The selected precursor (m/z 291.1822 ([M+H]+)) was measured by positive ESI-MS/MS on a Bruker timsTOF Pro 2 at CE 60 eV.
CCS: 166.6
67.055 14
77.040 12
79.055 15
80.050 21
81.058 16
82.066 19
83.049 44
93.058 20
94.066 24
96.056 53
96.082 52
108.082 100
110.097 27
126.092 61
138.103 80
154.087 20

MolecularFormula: C15H22N4O2. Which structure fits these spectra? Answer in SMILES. O=C(O)C12CC1CCCN2Cc1nnc2n1CCCCC2.
